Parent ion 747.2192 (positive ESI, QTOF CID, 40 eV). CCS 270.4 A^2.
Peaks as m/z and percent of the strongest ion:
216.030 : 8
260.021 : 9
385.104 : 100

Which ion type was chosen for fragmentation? [2M+Na]+
Give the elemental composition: C17H19ClN4O3
What's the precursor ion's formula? C34H38Cl2N8NaO6+
Identify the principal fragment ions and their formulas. 216.030 C9H8ClN3Na+
Which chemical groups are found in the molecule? carboxylic acid; amide; benzene ring; aryl chloride
Canonical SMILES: Cc1nc(C(=O)N(CC(C)C(=O)O)C2CC2)nn1-c1ccc(Cl)cc1
